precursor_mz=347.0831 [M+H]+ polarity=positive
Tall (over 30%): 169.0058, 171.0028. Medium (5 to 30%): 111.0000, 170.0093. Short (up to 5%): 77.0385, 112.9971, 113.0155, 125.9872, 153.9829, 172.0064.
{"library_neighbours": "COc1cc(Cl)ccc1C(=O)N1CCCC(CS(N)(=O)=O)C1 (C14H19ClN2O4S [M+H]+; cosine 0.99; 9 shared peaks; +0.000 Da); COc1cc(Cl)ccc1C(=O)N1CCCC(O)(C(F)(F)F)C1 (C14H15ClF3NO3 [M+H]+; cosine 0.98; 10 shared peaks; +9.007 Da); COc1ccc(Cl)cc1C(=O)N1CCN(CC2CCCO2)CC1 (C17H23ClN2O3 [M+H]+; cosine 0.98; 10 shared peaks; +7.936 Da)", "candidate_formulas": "C14H19ClN2O4S (+1.2 ppm), C12H21ClF2N2OS2 (+1.8 ppm), C15H15ClN6S (-2.7 ppm), C11H14F4N2O6 (-8.6 ppm), C18H19O3PS (-9.9 ppm); 114 CHNOPSFCl formulas within 10 ppm", "formula": "C14H19ClN2O4S", "fragments": "169.0058 C8H6ClO2+; 111.0000 C6H4Cl+", "rdbe": "6", "name": "[1-(5-chloro-2-methoxybenzoyl)piperidin-3-yl]methanesulfonamide", "smiles": "COc1ccc(Cl)cc1C(=O)N1CCCC(CS(N)(=O)=O)C1", "instrument": "Bruker timsTOF Pro 2", "collision_energy": "40 eV", "ccs": "172.8"}
